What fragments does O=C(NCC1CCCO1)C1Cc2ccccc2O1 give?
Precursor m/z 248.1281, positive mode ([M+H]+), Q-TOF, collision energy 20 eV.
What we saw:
**Low abundance, <5%** 230.1182; 84.0818; 218.1175
**Less abundant, 5-30%** 164.0716; 102.0923; 85.0659; 91.0558; 112.0766; 176.0714
**Abundant, >30%** 248.1287; 119.0500
